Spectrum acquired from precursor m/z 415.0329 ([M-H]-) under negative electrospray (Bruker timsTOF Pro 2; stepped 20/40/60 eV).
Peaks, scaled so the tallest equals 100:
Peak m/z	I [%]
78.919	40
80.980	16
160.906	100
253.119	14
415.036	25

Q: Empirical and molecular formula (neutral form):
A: C16H21BrN2O4S
Q: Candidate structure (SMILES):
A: CCOC(=O)C1CCN(C(=O)C(C)NC(=O)c2ccc(Br)s2)CC1
Q: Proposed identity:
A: ethyl 1-{2-[(5-bromothiophen-2-yl)formamido]propanoyl}piperidine-4-carboxylate
